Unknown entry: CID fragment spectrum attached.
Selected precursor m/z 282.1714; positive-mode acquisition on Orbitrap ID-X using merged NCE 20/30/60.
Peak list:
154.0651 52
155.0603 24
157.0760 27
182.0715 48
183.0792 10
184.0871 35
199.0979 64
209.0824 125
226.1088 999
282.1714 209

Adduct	[M+H]+
Formula	C16H19N5
Smiles	Cc1ccc(-c2nn(C(C)(C)C)c3ncnc(N)c23)cc1
